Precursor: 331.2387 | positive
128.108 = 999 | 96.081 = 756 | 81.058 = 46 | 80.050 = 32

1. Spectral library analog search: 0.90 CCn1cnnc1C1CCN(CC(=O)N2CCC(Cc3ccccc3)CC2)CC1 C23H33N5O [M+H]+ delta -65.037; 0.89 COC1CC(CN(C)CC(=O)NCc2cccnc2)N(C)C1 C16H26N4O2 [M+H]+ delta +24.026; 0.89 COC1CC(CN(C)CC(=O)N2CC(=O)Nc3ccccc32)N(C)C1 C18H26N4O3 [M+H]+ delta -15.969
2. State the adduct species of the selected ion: [M+H]+
3. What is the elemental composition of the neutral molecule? C20H30N2O2
4. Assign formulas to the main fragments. 128.108 C7H14NO+, 96.081 C6H10N+, 81.058 C5H7N+, 80.050 C5H6N+
5. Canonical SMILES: COC1CN(C)C(C)(C(=O)N2CCC(Cc3ccccc3)CC2)C1
6. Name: 4-benzyl-1-(4-methoxy-1,2-dimethylpyrrolidine-2-carbonyl)piperidine
7. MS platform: Bruker timsTOF Pro 2
8. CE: 40 eV
9. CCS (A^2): 185.1
